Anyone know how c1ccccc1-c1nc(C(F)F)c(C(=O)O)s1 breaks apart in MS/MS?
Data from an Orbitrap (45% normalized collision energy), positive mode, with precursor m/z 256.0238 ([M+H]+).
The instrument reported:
160.021 <100> C9H6NS+
188.016 <48> C10H6NOS+
151.021 <9>
133.010 <8>
116.049 <8>
216.011 <5> C11H6NO2S+
192.028 <3> C10H7FNS+
88.985 <2>
